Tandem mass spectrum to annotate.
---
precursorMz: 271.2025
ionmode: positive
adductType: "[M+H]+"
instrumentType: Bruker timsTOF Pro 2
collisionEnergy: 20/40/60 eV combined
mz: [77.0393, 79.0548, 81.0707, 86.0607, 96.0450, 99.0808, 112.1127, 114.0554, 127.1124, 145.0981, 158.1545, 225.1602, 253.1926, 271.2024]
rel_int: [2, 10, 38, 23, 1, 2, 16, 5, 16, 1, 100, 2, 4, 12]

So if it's [M+H]+, the molecule itself is 271.2025 - 1.0073 = 270.1952 Da.
10 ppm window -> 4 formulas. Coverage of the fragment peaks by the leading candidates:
C14H26N2O3 +3.3 ppm, 99%
C12H23FN6 -5.9 ppm, 30%
C14H26F4 -6.8 ppm, 0%
C7H23FN8O2 +9.0 ppm, 1%
Evidence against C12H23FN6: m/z 86.0607 is matched only by C4H8NO+ from C14H26N2O3.
Selected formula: C14H26N2O3 (error +3.3 ppm, RDBE 3).
Main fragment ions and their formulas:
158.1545 C9H20NO+, loss of C5H7NO2
127.1124 C8H15O+, loss of C6H12N2O2
114.0554 C5H8NO2+, loss of C9H19NO
112.1127 C7H14N+, loss of C7H13NO3
86.0607 C4H8NO+, loss of C10H19NO2
81.0707 C6H9+, loss of C8H18N2O3
79.0548 C6H7+, loss of C8H20N2O3
Likely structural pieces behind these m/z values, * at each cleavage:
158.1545 *N(C)C1CC(OCC)C1(C)C
127.1124 *C1CC(OCC)C1(C)C
114.0554 *C(=O)C1(N)CC(O)C1
112.1127 *C1CC(N(*)C)C1(C)C
It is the C14H26N2O3 compound drawn as CCOC1CC(N(C)C(=O)C2(N)CC(O)C2)C1(C)C.
